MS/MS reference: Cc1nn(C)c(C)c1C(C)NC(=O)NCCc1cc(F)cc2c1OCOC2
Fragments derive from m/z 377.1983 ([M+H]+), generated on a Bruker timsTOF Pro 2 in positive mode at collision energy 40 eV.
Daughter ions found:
Big peaks (>30%) | 137.1079
Mid-size peaks (5-30%) | 111.0922, 151.0559, 180.1139
Collision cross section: 181.8
